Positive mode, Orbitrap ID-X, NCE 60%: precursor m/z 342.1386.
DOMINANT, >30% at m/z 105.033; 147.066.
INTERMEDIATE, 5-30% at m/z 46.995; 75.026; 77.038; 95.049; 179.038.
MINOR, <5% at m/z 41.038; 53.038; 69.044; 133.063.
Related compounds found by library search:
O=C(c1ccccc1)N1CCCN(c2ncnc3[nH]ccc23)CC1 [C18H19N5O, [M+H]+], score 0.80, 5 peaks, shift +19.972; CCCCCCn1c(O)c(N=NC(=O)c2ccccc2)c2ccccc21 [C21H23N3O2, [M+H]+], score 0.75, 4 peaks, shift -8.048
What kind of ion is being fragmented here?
[M+H]+
Empirical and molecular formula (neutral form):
C17H19N5OS
Key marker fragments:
105.033 = benzoyl, 77.038 = phenyl
Can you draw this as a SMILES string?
CC(C)Sc1ccc2nnc(CCNC(=O)c3ccccc3)n2n1
